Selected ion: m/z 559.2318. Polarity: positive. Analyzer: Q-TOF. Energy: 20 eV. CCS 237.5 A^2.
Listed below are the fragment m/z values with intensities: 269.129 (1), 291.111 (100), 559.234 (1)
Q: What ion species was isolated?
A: [2M+Na]+
Q: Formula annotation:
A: C16H16N2O2
Q: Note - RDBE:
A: 10
